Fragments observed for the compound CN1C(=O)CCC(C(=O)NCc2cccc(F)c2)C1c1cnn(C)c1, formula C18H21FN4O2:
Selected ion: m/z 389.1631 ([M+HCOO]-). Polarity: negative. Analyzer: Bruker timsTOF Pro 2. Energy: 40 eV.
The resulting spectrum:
m/z, intensidade, atribuição
81.0460, 97, C4H5N2-
98.0612, 326, C5H8NO-
122.0414, 89, C7H5FN-
126.0563, 116, C6H8NO2-
135.0932, 139, C8H11N2-
161.0724, 262, C9H9N2O-
178.0676, 582, C10H9FNO-
192.1143, 610, C10H14N3O-
220.0782, 678, C12H11FNO2-
258.1043, 108, C14H13FN3O-
286.1363, 352, C16H17FN3O-
343.1567, 999, C18H20FN4O2-
